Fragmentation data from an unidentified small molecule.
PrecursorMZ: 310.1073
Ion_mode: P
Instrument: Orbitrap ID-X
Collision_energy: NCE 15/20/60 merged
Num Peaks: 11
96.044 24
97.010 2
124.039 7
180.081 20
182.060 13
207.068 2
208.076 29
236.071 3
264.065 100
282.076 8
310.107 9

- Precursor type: [M+H]+
- Which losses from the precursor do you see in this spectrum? C2H4 (ethylene) to 282.076, C2H6O (ethanol) to 264.065
- Best-fit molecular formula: C18H15NO4
- Inferred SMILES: CCOC(=O)c1cc(Oc2ccccc2)c2ccccn2c1=O
